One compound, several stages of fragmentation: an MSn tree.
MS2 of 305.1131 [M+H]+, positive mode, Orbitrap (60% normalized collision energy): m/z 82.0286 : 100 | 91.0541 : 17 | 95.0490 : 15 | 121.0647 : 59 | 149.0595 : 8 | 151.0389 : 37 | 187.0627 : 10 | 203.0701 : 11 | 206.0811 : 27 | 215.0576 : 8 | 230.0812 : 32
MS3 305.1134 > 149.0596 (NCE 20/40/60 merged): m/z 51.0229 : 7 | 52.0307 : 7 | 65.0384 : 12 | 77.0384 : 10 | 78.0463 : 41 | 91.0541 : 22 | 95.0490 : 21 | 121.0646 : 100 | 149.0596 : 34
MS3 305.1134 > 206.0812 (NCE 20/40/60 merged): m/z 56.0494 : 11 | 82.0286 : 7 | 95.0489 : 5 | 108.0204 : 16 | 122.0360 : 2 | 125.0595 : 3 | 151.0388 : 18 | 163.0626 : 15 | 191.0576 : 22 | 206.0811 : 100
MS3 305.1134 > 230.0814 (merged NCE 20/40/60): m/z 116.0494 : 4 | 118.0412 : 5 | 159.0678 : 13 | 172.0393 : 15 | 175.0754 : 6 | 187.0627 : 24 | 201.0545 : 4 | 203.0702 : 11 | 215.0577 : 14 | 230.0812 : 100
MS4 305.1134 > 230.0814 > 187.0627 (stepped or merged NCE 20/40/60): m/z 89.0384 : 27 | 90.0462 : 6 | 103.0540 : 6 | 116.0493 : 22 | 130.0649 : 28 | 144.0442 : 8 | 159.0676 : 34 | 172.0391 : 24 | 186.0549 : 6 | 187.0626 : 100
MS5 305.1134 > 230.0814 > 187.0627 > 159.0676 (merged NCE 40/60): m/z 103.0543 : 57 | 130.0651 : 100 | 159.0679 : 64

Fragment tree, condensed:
C15H17N2O5+ -(C6H8N2O3)-> C9H9O2+
- Neutral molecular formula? C15H16N2O5
- SMILES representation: COc1ccc(C(C)=O)c(Oc2cc(=O)n(C)c(=O)n2C)c1
